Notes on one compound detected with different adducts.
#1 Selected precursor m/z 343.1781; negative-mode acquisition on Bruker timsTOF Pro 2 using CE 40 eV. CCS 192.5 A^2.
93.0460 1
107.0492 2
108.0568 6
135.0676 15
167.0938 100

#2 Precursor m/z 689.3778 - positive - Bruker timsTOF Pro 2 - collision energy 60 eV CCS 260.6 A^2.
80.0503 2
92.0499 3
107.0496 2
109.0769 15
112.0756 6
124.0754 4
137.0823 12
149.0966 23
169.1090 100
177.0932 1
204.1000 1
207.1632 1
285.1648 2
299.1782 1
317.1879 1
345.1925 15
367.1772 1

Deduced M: 344.1854 from 343.1781 as [M-H]-; 344.1853 from 689.3778 as [2M+H]+.
1. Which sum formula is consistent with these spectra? C18H24N4O3
2. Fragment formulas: from the [M-H]- precursor, 167.0938 C7H11N4O-, 135.0676 C6H7N4-, 108.0568 C5H6N3-
3. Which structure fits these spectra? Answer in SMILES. CCCOc1cccc(CC(=O)N2CC(OC)C(c3c[nH]nn3)C2)c1
